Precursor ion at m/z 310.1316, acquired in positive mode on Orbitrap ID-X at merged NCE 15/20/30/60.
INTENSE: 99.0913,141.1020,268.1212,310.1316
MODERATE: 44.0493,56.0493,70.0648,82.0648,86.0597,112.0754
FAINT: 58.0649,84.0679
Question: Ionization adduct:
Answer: [M+H]+
Question: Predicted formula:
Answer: C15H20ClN3O2
Question: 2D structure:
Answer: CC(=O)N1CCN(CC(=O)Nc2cc(Cl)ccc2C)CC1
